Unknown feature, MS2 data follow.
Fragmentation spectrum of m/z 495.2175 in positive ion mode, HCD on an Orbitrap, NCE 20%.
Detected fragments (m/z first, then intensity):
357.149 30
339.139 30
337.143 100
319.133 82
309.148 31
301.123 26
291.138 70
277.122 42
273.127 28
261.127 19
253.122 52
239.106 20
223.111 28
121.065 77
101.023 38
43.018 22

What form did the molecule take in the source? [M+H]+. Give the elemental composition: C26H32F2O7. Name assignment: fluocinonide. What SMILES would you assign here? CC12CC(O)C3(F)C(CC(F)C4=CC(=O)C=CC43C)C1CC1OC(C)(C)OC12C(=O)COC(C)=O.
